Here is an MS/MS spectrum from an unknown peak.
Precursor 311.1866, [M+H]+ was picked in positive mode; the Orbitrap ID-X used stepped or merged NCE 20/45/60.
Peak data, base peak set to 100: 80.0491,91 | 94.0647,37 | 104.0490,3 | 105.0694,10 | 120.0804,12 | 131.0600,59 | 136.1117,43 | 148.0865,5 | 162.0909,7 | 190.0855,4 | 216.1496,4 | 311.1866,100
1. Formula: C18H22N4O
2. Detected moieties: amide, benzene ring, imidazole
3. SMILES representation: CC(C)CC(C(=O)NCc1nc2ccccc2[nH]1)n1cccc1
